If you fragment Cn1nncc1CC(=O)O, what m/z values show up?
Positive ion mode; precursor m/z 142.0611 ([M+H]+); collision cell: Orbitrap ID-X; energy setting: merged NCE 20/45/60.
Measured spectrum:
142.061 100
97.063 57
96.055 16
42.034 16
54.034 11
58.029 10
100.039 9
68.049 9
124.050 8
55.018 5
56.049 5
55.041 4
